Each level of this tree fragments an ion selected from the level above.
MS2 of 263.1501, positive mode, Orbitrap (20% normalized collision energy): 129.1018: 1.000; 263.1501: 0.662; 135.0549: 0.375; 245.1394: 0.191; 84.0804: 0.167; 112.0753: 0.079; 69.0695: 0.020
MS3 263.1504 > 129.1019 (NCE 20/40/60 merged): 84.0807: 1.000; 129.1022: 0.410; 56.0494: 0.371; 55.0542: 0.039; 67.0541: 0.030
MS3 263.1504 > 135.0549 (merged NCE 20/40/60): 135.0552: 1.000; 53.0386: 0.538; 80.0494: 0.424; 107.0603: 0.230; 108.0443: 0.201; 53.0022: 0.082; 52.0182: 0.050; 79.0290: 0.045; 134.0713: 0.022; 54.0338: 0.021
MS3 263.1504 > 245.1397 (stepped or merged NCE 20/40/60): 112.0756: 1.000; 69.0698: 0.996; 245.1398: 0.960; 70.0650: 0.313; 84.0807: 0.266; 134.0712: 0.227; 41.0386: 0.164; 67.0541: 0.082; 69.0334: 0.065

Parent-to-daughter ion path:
C13H19N4O2+ -(C7H6N2O)-> C6H13N2O+
C13H19N4O2+ -(C6H12N2O)-> C7H7N2O+
C13H19N4O2+ -(H2O)-> C13H17N4O+
Give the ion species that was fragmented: [M+H]+. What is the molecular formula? C13H18N4O2. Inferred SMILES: CCc1ncncc1C(=O)NC1CCCCNC1=O.
